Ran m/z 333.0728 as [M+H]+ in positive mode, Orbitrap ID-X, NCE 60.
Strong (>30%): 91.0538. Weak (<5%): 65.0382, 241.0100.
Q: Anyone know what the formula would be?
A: C16H16N2O2S2
Q: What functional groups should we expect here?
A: sulfone; benzene ring; thiazole
Q: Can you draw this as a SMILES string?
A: CN(Cc1ccccc1)c1nc2c(S(C)(=O)=O)cccc2s1
